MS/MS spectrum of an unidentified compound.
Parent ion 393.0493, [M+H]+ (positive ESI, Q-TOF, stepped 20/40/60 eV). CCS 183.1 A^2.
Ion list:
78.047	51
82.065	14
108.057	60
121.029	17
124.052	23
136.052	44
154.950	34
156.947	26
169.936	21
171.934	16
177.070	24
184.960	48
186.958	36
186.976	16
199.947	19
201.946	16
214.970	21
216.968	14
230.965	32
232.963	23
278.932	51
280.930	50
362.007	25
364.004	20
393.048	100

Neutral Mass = 392.0405
Precursor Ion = C14H22BrN2O4S+
Formula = C14H21BrN2O4S
Rdbe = 5
Groups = methoxy, secondary amine, sulfonamide, benzene ring, piperidine, aryl bromide
Smiles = CNC1CCN(S(=O)(=O)c2cc(Br)c(OC)cc2OC)CC1
